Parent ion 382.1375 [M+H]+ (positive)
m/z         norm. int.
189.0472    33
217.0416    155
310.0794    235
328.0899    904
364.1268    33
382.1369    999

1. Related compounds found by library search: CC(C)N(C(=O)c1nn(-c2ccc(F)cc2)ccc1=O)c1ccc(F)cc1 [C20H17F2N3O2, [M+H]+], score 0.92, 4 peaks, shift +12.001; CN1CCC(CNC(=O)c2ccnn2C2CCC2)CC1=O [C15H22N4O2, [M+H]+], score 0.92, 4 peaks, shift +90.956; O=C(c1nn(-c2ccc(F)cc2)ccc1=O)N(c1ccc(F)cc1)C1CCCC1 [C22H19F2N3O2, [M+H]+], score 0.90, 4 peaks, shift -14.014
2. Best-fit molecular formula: C21H17F2N3O2
3. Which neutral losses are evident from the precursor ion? H2O (water) to 364.1268
4. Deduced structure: O=C(c1nn(-c2ccc(F)cc2)ccc1=O)N(c1ccc(F)cc1)C1CCC1
5. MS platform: Bruker timsTOF Pro 2
6. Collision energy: 20 eV
7. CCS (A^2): 181.1
